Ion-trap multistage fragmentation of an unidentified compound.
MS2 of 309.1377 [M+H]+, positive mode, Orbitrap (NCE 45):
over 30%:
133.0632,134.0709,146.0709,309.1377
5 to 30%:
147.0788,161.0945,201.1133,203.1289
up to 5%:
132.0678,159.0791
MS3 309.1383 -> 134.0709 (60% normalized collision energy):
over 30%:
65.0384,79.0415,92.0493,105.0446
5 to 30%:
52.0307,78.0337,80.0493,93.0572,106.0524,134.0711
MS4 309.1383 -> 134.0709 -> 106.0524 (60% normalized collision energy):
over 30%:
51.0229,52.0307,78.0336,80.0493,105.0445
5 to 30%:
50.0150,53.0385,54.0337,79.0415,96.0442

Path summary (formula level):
C14H21N4O2S+ -(C7H13NO2S)-> C7H8N3+ -(CH2N)-> C6H6N2+
Which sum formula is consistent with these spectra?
C14H20N4O2S
SMILES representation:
CCCS(=O)(=O)N1CCN(c2nc3ccccc3[nH]2)CC1
